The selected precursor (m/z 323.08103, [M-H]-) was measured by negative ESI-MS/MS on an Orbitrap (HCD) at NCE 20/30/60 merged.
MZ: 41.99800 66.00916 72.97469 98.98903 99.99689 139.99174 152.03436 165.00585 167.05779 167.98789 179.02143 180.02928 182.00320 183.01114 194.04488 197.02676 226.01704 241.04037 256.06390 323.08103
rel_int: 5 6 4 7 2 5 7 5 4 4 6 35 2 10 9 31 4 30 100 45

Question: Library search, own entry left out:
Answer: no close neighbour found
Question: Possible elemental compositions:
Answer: C14H9FN8O (-0.1 ppm), C13H16N4O4S (-2.8 ppm), C11H10F2N8O2 (-3.6 ppm), C9H18F2O10 (+4.6 ppm); 37 CHNOPSFCl formulas within 5 ppm
Question: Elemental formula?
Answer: C13H16N4O4S
Question: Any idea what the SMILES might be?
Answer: COc1cc(NC(=O)CSc2cn[nH]n2)cc(OC)c1OC
